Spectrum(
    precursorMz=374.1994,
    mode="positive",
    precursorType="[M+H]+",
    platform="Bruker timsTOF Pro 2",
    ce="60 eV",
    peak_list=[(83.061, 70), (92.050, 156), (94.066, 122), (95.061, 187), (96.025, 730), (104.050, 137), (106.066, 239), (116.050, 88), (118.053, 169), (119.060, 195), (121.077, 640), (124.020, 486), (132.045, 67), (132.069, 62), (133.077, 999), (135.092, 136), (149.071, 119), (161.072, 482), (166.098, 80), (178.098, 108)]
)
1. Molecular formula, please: C19H24FN5O2
2. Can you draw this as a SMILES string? Cn1cc(C2C(CNC(=O)c3ncccc3F)CC(=O)N2C(C)(C)C)cn1
